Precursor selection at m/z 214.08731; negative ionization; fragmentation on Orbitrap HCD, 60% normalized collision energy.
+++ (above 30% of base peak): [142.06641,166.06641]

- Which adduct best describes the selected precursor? [M-H]-
- Which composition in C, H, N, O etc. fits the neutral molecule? C13H13NO2
- Structure, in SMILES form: CCc1c(C)nc2ccccc2c1C(=O)O
- Title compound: 3-ethyl-2-methylquinoline-4-carboxylic acid
